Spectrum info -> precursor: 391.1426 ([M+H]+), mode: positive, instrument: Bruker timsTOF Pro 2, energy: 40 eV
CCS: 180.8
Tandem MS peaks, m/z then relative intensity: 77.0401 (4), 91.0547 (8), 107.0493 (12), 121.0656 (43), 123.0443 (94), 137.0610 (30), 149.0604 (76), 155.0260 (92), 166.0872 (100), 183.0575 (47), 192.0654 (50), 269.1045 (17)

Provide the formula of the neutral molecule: C20H23ClN2O4
What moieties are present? phenol; urea; benzene ring; aryl chloride
Deduced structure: CCOc1ccc(Cl)cc1CCNC(=O)N1CCOc2cc(O)ccc2C1
